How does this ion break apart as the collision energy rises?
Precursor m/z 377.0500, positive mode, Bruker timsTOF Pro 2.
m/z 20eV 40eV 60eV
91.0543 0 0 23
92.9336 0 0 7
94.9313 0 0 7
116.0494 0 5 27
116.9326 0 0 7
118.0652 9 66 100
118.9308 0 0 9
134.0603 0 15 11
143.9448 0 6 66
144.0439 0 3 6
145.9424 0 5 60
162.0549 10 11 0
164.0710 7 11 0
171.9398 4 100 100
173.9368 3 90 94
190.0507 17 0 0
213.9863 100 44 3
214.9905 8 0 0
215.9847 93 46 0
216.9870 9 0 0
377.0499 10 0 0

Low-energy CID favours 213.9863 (C8H9BrNO+), whereas high-energy CID favours 171.9398 (C5H3BrNO+).
adduct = [M+H]+
fragments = 213.9863 C8H9BrNO+, 190.0507 C10H8NO3+, 171.9398 C5H3BrNO+, 164.0710 C9H10NO2+, 162.0549 C9H8NO2+, 143.9448 C4H3BrN+, 134.0603 C8H8NO+, 118.0652 C8H8N+
formula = C17H17BrN2O3
smiles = CC(C)n1cc(Br)cc1C(=O)N1CC(C(=O)O)c2ccccc21
